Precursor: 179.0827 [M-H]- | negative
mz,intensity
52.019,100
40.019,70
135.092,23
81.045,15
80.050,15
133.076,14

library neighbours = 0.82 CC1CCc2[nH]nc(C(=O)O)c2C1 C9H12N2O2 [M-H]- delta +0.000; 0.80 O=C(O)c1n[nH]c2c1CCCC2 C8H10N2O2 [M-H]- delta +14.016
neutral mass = 180.0899
formula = C9H12N2O2
fragments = 81.045 C4H5N2-
smiles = O=C(O)c1n[nH]c2c1CCCCC2
instrument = Orbitrap ID-X
collision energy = NCE 60%
